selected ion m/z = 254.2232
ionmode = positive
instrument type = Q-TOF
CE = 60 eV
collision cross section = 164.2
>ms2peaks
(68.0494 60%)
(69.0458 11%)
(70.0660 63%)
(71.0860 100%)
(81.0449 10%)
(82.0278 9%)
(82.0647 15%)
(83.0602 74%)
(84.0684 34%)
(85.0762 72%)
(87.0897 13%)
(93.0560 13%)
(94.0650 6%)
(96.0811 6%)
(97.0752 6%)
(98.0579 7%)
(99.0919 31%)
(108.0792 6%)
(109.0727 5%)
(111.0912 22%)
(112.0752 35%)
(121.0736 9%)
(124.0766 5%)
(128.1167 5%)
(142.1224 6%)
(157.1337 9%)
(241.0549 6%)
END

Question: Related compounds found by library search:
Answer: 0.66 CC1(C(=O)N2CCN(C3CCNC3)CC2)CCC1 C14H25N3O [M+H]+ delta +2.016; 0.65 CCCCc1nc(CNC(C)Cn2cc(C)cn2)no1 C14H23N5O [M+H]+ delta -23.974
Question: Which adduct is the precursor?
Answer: [M+H]+
Question: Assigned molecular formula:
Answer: C14H27N3O
Question: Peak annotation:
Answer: 85.0762 C4H9N2+; 83.0602 C4H7N2+; 71.0860 C5H11+
Question: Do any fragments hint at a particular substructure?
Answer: 70.0660 = pyrrolinium (proline/pyrrolidine immonium)
Question: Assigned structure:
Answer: CCC(C)(C)C(=O)N1CCN(C2CCNC2)CC1
